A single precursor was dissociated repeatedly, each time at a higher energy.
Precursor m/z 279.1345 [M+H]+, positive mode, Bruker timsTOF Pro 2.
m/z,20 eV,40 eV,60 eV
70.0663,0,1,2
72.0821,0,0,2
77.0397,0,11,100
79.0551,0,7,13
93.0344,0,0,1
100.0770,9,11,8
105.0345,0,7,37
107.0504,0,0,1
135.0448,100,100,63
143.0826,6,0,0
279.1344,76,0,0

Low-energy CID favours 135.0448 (C8H7O2+), whereas high-energy CID favours 77.0397 (C6H5+).
{"fragments": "135.0448 C8H7O2+; 105.0345 C7H5O+; 100.0770 C5H10NO+; 79.0551 C6H7+; 77.0397 C6H5+", "formula": "C14H18N2O4", "smiles": "CN1CCOC(C(=O)NCc2cccc3c2OCO3)C1"}
